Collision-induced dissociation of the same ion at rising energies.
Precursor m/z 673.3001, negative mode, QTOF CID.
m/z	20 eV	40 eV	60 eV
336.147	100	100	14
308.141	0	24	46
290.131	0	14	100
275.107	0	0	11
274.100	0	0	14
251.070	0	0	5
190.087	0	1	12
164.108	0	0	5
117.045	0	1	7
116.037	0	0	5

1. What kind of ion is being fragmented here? [2M-H]-
2. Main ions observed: 336.147 C18H18N5O2-; 190.087 C11H12NO2-
3. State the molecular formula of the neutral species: C18H19N5O2
4. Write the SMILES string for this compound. CC(C)(C)c1ccc(O)c(NC(=O)c2cccc(-n3cnnn3)c2)c1
